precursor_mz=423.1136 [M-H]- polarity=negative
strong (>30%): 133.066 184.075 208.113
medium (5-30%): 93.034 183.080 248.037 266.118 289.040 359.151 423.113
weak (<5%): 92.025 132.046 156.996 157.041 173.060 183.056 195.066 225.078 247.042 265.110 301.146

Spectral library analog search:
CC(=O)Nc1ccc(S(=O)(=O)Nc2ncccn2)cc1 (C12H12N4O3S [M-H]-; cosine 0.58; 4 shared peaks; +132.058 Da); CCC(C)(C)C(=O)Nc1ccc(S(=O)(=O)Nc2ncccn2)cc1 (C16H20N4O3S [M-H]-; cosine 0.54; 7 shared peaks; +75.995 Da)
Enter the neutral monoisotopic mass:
424.1205
So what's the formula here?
C21H20N4O4S
Give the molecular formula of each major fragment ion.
289.040 C12H9N4O3S-; 266.118 C17H16NO2-; 133.066 C9H9O-; 93.034 C6H5O-; 92.025 C4H2N3-
What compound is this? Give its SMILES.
N(c1ncccn1)S(=O)(=O)c1ccc(NC(=O)COc2ccc3c(c2)CCC3)cc1
MS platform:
Bruker timsTOF Pro 2
Collision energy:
40 eV
CCS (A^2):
205.0
